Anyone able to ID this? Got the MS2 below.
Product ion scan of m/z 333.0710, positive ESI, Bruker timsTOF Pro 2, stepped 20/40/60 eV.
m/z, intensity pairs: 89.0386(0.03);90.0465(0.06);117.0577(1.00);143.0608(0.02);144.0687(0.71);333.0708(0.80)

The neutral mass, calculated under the [M+H]+ assumption, is 333.0710 - 1.0073 = 332.0637 Da.
Of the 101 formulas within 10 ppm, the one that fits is C16H13FN2O3S (+1.9 ppm, RDBE 11).
Sub-formulas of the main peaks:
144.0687 C9H8N2+, loss of C7H6FO3S
90.0465 C7H6+, loss of C9H8FN2O3S
89.0386 C7H5+, loss of C9H9FN2O3S
Fragment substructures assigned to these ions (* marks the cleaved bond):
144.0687 *Nc1cnc2ccccc2c1
What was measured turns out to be COc1cc(S(=O)(=O)Nc2cnc3ccccc3c2)ccc1F, i.e. C16H13FN2O3S.
